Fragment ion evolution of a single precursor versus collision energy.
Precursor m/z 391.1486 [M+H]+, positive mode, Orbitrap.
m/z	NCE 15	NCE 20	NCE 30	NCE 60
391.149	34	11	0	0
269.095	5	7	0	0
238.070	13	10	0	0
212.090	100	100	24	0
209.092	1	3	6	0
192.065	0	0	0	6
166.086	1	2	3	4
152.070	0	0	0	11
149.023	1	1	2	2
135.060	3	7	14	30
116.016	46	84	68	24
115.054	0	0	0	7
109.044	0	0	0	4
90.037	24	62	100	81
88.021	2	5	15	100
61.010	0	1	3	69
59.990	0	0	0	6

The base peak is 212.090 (C11H15FNS+) when the collision energy is low and 88.021 (C3H6NS+) when it is high.
1. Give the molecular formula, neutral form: C20H23FN2O3S
2. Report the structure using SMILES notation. COc1ccc(NC(=O)N2CCSC(c3ccccc3F)CC2)cc1OC
